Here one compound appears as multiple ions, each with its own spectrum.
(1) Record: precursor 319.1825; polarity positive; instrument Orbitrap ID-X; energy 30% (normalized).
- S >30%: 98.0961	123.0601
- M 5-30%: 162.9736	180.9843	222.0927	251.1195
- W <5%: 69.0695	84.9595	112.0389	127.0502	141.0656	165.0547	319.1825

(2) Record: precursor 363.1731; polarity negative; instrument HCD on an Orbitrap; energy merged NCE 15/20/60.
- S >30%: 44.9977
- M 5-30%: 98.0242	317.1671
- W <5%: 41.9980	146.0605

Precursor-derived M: 318.1752 from 319.1825 as [M+H]+, 318.1749 from 363.1731 as [M+HCOO]-.
Q: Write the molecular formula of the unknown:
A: C18H23FN2O2
Q: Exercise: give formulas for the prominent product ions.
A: from the [M+HCOO]- precursor, 317.1671 C18H22FN2O2-; 146.0605 C9H8NO-; 98.0242 C4H4NO2-
Q: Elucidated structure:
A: Cc1cccc(F)c1CNC(=O)C1CC(=O)N(C2CCCC2)C1
